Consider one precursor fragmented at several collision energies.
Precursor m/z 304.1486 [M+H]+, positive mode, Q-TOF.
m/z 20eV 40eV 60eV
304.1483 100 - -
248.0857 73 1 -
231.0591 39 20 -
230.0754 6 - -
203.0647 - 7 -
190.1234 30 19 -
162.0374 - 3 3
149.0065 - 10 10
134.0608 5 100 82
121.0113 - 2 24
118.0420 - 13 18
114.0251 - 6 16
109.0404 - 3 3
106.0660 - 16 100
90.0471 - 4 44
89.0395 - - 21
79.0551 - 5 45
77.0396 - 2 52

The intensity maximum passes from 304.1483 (C16H22N3OS+) at low energy to 106.0660 (C7H8N+) at high energy.
1. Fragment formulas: 248.0857 C12H14N3OS+; 231.0591 C12H11N2OS+; 190.1234 C12H16NO+; 149.0065 C8H5OS+; 134.0608 C8H8NO+; 121.0113 C7H5S+; 114.0251 C4H6N2S+; 106.0660 C7H8N+
2. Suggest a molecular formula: C16H21N3OS
3. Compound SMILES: Cn1ccnc1SCc1cccc(C(=O)NC(C)(C)C)c1
